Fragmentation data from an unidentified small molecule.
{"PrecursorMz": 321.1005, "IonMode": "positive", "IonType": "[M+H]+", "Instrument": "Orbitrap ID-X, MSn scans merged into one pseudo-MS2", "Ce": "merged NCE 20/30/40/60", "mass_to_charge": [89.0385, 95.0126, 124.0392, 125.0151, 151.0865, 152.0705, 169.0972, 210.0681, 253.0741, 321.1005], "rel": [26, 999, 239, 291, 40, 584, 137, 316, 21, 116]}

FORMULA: C16H17ClN2O3
RDBE: 9
SMILES: C(CCNC(=O)c1ccco1)NC(=O)Cc1ccc(Cl)cc1
